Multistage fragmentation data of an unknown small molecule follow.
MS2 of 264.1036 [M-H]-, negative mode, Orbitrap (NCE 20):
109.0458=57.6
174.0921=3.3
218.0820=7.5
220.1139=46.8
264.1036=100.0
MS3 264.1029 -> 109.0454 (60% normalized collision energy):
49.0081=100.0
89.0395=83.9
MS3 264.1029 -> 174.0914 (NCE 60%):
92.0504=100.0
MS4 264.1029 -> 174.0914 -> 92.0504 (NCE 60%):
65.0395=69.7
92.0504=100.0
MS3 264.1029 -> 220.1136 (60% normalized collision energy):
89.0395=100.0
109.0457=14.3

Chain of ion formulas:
C14H15FNO3- -(C7H9NO3)-> C7H6F-
C14H15FNO3- -(C3H3FO2)-> C11H12NO- -(C5H6O)-> C6H6N-
C14H15FNO3- -(CO2)-> C13H15FNO-
Molecular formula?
C14H16FNO3
Assigned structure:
Cc1ccc(C(=O)N2CCC(C)(C(=O)O)C2)c(F)c1
Identity:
1-(2-fluoro-4-methylbenzoyl)-3-methylpyrrolidine-3-carboxylic acid
